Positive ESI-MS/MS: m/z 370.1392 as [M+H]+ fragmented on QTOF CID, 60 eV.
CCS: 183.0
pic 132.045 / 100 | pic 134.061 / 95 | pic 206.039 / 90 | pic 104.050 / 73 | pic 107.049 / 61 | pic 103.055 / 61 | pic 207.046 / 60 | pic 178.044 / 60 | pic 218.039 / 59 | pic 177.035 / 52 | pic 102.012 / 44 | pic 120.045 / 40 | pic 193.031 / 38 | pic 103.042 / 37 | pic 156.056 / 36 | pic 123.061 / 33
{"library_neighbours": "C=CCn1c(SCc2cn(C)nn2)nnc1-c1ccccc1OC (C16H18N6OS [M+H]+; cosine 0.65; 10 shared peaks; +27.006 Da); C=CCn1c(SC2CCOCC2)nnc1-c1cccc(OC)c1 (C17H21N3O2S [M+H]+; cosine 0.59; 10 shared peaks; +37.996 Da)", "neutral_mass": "369.1311", "formula": "C20H20FN3OS", "precursor_ion": "C20H21FN3OS+", "fragments": "206.039 C9H8N3OS+, 107.049 C7H7O+, 103.055 C8H7+", "smiles": "C=CCn1c(SC(C)c2ccc(F)cc2)nnc1-c1ccccc1OC"}
